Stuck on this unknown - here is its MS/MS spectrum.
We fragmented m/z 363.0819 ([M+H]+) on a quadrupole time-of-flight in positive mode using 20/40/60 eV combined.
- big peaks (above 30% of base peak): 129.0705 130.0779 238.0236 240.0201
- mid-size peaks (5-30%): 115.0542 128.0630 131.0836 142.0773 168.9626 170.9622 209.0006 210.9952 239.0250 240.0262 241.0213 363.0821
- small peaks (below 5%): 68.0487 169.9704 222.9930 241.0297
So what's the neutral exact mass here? 362.0742
Which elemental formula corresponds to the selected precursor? C16H20BrN4O+
Which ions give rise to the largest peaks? 238.0236 C11H13BrN+; 142.0773 C11H10+; 130.0779 C10H10+; 129.0705 C10H9+; 128.0630 C10H8+; 115.0542 C9H7+; 68.0487 C4H6N+
What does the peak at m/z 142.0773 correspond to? C11H10+
Which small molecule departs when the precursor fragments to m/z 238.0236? C5H7N3O
Anyone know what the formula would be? C16H19BrN4O
Rings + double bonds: 9
functional_groups: tertiary amine; benzene ring; pyrrolidine; aryl bromide
Best-matching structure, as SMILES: Brc1cccc(C2CCCN2Cc2nnc3n2CCOC3)c1
